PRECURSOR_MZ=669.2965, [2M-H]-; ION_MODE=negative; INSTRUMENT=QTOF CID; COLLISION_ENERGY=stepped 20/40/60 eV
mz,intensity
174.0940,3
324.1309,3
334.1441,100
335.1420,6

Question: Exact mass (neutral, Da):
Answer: 335.1521
Question: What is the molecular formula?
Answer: C21H21NO3
Question: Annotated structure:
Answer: O=C(O)c1ccc(CC(=O)N(C2CC2)C2CCc3ccccc32)cc1
